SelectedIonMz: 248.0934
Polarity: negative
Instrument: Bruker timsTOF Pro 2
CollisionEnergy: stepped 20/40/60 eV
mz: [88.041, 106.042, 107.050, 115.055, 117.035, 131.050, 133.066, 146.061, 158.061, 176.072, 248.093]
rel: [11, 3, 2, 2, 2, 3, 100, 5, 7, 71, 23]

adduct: [M-H]-
fragments: 176.072 C10H10NO2-, 158.061 C10H8NO-, 146.061 C9H8NO-, 133.066 C9H9O-, 88.041 C3H6NO2-
formula: C13H15NO4
groups: carboxylic acid; amide; benzene ring
smiles: O=C(O)CCNC(=O)C1COc2ccccc2C1
name: 3-[(3,4-dihydro-2H-1-benzopyran-3-yl)formamido]propanoic acid
